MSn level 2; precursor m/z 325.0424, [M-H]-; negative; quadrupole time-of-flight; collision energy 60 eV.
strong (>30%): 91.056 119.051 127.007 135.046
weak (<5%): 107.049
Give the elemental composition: C14H15ClN2O3S. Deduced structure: COc1cc(S(=O)(=O)Nc2ccc(Cl)cn2)c(C)cc1C.
